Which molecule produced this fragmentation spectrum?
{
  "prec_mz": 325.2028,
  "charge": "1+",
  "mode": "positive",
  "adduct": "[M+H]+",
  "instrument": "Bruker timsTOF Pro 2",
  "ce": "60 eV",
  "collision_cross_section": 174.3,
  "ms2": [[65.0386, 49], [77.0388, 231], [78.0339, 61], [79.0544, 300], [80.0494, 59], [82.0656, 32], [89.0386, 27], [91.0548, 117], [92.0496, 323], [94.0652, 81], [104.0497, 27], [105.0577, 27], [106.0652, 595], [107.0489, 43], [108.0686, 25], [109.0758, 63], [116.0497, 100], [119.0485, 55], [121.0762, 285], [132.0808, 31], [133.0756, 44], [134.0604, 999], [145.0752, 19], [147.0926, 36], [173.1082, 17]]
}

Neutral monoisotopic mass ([M+H]+): 325.2028 - 1.0073 = 324.1955 Da
25 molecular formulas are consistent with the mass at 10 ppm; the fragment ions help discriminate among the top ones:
C19H24N4O +1.6 ppm, 100%
C16H25FN4O2 -1.9 ppm, 100%
C17H29N2O2P -3.5 ppm, 100%
Tied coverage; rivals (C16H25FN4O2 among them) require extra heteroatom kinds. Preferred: C19H24N4O, +1.6 ppm, RDBE 10.
Peak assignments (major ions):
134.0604 C8H8NO+, loss of C11H17N3
121.0762 C7H9N2+, loss of C12H16N2O
116.0497 C8H6N+, loss of C11H19N3O
106.0652 C7H8N+, loss of C12H17N3O
94.0652 C6H8N+, loss of C13H17N3O
92.0496 C6H6N+, loss of C13H19N3O
91.0548 C7H7+, loss of C12H18N4O; benzyl/tropylium
79.0544 C6H7+, loss of C13H18N4O
77.0388 C6H5+, loss of C13H20N4O; phenyl
Fragment-to-structure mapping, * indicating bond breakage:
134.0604 *Cc1cccc(C(N)=O)c1
121.0762 *CNc1cccc(C)n1
94.0652 *c1cccc(C)n1
92.0496 *c1cccc(C)n1
Pretty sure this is 3-[(3-{[(6-methylpyridin-2-yl)amino]methyl}pyrrolidin-1-yl)methyl]benzamide, C19H24N4O, SMILES Cc1cccc(NCC2CCN(Cc3cccc(C(N)=O)c3)C2)n1.
